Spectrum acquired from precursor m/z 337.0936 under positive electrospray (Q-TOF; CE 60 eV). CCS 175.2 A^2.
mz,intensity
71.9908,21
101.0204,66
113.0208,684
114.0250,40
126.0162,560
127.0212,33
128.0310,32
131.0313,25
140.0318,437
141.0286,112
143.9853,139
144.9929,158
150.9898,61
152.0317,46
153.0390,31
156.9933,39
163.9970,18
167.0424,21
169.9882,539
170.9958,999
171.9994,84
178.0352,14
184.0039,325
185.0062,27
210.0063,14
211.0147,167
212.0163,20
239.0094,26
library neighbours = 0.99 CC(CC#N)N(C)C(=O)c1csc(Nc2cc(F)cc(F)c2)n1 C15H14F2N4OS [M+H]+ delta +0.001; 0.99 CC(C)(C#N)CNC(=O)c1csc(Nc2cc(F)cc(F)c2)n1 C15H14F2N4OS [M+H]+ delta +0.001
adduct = [M+H]+
neutral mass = 336.0856
formula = C15H14F2N4OS
smiles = CCN(CCC#N)C(=O)c1csc(Nc2cc(F)cc(F)c2)n1
name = N-(2-cyanoethyl)-2-[(3,5-difluorophenyl)amino]-N-ethyl-1,3-thiazole-4-carboxamide
